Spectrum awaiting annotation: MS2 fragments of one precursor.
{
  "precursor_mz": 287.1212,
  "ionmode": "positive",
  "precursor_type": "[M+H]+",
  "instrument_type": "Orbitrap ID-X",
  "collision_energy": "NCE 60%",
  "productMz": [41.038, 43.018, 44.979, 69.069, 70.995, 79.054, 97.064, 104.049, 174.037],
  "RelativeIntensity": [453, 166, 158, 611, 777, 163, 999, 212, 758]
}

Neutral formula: C16H18N2OS. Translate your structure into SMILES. CC1(C)CC1C(=O)NCc1csc(-c2ccccc2)n1.
